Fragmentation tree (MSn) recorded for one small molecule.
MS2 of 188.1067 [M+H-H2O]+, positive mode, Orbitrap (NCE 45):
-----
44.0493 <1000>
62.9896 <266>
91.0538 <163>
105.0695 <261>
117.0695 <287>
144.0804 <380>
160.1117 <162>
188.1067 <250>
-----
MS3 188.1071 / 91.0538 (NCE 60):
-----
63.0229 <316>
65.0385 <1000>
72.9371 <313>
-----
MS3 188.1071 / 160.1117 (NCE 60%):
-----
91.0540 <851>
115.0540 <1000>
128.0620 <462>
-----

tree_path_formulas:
C12H14NO+, minus C5H7NO gives C7H7+
C12H14NO+, minus CO gives C11H14N+
Q: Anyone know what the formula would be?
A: C12H15NO2
Q: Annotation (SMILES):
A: O=C(O)C1CNCC(c2ccccc2)C1
